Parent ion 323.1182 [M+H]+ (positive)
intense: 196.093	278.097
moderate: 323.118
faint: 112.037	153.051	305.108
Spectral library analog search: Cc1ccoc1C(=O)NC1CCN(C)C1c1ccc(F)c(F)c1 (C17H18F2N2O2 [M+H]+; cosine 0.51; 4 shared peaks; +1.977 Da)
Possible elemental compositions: C14H15F5N2O (+1.5 ppm), C11H16F6N2O2 (-2.1 ppm), C12H23N2O4PS (-2.1 ppm), C14H18N4O3S (+3.0 ppm), C21H19ClO (-4.7 ppm); 31 CHNOPSFCl formulas within 5 ppm
What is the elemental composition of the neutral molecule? C14H15F5N2O
Best-matching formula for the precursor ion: C14H16F5N2O+
Q: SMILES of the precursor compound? NC1CCC(c2cccc(F)c2F)CN(CC(F)(F)F)C1=O
Which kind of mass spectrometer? Orbitrap ID-X
Which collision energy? 30% (normalized)
